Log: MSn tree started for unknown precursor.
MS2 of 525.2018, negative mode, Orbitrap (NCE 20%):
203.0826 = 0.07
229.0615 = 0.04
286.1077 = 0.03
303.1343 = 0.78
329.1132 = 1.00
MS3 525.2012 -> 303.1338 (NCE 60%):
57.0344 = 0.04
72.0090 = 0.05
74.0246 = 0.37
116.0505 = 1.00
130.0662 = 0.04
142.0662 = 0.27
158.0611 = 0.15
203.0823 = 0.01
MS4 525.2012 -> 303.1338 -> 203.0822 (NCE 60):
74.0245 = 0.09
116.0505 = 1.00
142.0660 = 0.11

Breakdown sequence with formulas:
C31H29N2O6- -(C15H10O2)-> C16H19N2O4- -(C5H8O2)-> C11H11N2O2-
Which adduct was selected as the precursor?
[M-H]-
Elemental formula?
C31H30N2O6
Canonical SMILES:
CC(C)(C)OC(=O)n1cc(CC(NC(=O)OCC2c3ccccc3-c3ccccc32)C(=O)O)c2ccccc21
Compound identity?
Fmoc-D-Trp(Boc)-OH
